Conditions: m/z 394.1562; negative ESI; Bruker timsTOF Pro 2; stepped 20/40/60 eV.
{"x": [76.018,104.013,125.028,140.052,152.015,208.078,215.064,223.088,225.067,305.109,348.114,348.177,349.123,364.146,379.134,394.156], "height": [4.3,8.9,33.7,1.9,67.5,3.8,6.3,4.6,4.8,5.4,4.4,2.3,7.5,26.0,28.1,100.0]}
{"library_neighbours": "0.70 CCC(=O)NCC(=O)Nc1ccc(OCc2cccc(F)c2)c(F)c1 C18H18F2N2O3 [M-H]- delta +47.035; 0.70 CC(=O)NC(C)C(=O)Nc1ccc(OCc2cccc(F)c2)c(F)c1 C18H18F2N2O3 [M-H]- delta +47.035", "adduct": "[M-H]-", "candidate_formulas": "C14H26FN5O5S (-1.0 ppm), C22H22FN3O3 (-2.6 ppm), C17H26ClN7S (-6.1 ppm); 99 CHNOPSFCl formulas within 10 ppm", "formula": "C22H22FN3O3", "fragments": "379.134 C21H18FN3O3-, 364.146 C21H19FN3O2-, 152.015 C7H3FNO2-, 125.028 C6H4FNO-, 104.013 C6H2NO-", "smiles": "COc1ccc(NC(=O)C2CCOC2c2ccnn2Cc2ccccc2)cc1F"}
